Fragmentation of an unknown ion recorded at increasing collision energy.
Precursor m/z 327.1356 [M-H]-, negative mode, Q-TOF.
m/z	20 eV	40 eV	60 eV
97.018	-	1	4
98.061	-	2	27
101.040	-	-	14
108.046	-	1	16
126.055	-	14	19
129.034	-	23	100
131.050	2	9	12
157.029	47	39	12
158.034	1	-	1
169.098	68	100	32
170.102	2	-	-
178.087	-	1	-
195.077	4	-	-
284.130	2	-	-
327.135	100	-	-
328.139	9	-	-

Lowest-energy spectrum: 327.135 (C18H19N2O4-) on top. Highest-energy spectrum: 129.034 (C9H5O-) on top.
1. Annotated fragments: 169.098 C8H13N2O2-, 157.029 C10H5O2-, 131.050 C9H7O-, 129.034 C9H5O-, 126.055 C6H8NO2-, 108.046 C6H6NO-, 101.040 C8H5-, 98.061 C5H8NO-
2. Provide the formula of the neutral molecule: C18H20N2O4
3. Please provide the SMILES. NC(=O)C12CCOCC1CN(C(=O)Cc1cc3ccccc3o1)C2
4. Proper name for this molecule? (3aR,7aR)-2-[2-(1-benzofuran-2-yl)acetyl]-octahydropyrano[3,4-c]pyrrole-7a-carboxamide
